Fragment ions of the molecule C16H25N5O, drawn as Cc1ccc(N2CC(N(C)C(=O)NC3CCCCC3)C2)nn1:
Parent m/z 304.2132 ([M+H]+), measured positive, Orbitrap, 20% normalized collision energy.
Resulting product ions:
{m=148.0868 h=28, m=179.1291 h=86, m=222.1351 h=12, m=304.2137 h=100}
